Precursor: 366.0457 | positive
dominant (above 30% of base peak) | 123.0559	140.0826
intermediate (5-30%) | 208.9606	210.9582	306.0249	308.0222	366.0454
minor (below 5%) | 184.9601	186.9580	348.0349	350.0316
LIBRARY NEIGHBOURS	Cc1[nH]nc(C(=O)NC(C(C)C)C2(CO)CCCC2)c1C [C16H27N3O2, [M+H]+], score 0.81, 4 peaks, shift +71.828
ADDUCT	[M+H]+
FORMULA	C15H16BrN3O3
PRECURSOR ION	C15H17BrN3O3+
FRAGMENTS	348.0349 C15H15BrN3O2+; 306.0249 C13H13BrN3O+; 208.9606 C9H6BrO+; 140.0826 C6H10N3O+; 123.0559 C6H7N2O+
NEUTRAL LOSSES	H2O (water) to 348.0349, C2H4O2 (acetic acid) to 306.0249
SMILES	n1c(C(=O)NC(CC(=O)O)c2cccc(Br)c2)cc(C)n1C
INSTRUMENT	Bruker timsTOF Pro 2
COLLISION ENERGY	20 eV
CCS	178.5
